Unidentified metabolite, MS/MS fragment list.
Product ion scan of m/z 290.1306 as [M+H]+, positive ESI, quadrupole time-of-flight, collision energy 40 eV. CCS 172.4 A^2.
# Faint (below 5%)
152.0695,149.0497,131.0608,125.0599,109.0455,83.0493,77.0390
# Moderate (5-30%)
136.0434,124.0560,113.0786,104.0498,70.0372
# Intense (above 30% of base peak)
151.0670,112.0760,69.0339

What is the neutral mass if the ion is [M+H]+? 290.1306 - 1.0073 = 289.1233 Da.
Mass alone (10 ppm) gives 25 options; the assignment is C15H16FN3O2, error +2.3 ppm, RDBE 9.
MS2 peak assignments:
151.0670 C8H8FN2+, loss of C7H9NO2
136.0434 C7H5FN2+, loss of C8H12NO2
112.0760 C6H10NO+, loss of C9H7FN2O
109.0455 C7H6F+, loss of C8H11N3O2; fluorobenzyl
69.0339 C4H5O+, loss of C11H12FN3O
Spectrum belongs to (4S,6S)-6-[3-(2-fluoro-4-methylphenyl)-1,2,4-oxadiazol-5-yl]-4-methylpiperidin-2-one (C15H16FN3O2); structure given as Cc1ccc(-c2noc(C3CC(C)CC(=O)N3)n2)c(F)c1.
FYI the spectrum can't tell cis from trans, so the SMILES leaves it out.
